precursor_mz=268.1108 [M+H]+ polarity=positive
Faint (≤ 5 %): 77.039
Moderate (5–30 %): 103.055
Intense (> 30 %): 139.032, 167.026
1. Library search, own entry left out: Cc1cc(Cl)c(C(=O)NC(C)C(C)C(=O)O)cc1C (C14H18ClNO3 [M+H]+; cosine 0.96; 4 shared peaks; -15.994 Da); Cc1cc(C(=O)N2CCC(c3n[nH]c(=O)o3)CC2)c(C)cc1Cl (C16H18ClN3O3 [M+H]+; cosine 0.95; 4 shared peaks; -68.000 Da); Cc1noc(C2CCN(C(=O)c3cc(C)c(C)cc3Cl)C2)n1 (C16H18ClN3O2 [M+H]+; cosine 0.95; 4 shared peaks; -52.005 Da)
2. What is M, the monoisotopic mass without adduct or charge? 267.1026
3. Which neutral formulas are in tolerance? C10H19FNO4P (-0.2 ppm), C10H11F2N7 (-3.3 ppm), C14H18ClNO2 (+3.4 ppm), C20H13N (-4.8 ppm), C17H14FNO (-9.1 ppm); 21 CHNOPSFCl formulas within 10 ppm
4. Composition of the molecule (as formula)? C14H18ClNO2
5. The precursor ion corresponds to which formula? C14H19ClNO2+
6. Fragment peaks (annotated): 167.026 C9H8ClO+; 139.032 C8H8Cl+; 103.055 C8H7+; 77.039 C6H5+
7. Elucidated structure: Cc1cc(Cl)c(C(=O)N2CCCC2CO)cc1C
8. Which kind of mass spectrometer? Bruker timsTOF Pro 2
9. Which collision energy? 40 eV
10. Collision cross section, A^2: 158.0
